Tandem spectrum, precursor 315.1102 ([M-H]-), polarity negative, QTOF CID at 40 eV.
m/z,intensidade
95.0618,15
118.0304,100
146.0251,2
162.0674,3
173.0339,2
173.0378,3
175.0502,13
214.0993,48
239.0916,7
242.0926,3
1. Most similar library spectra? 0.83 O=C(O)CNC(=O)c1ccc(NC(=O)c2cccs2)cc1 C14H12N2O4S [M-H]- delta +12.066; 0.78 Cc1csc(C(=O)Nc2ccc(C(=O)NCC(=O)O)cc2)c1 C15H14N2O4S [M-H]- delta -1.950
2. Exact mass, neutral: 316.1172
3. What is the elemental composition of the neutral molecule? C15H16N4O4
4. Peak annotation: 214.0993 C12H12N3O-; 118.0304 C7H4NO-; 95.0618 C5H7N2-
5. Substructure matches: carboxylic acid, amide, benzene ring, pyrazole
6. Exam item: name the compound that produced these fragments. 2-{[4-(1,3-dimethyl-1H-pyrazole-5-amido)phenyl]formamido}acetic acid
7. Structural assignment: Cn1nc(C)cc1C(=O)Nc1ccc(C(=O)NCC(=O)O)cc1
